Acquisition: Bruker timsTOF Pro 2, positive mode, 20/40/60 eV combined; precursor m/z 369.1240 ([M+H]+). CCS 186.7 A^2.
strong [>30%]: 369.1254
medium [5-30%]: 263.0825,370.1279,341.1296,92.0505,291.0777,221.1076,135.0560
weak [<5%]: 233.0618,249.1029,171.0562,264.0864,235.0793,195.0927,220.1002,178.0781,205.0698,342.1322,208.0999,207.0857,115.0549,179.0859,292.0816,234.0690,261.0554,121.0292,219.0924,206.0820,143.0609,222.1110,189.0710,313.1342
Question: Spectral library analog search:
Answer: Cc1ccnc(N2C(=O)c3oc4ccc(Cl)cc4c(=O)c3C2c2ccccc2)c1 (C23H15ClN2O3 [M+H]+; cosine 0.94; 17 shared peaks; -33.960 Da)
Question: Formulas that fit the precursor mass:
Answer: C12H21FN4O6S (+0.4 ppm), C23H16N2O3 (+1.7 ppm), C19H12N8O (+9.0 ppm); 120 CHNOPSFCl formulas within 10 ppm
Question: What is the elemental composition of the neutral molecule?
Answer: C23H16N2O3
Question: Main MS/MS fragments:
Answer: 341.1296 C22H17N2O2+, 291.0777 C17H11N2O3+, 263.0825 C16H11N2O2+, 221.1076 C15H13N2+, 92.0505 C6H6N+
Question: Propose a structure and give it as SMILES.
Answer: c12ccccc1oc1c(c2=O)C(c2ccccc2)N(c2ccc(C)cn2)C1=O
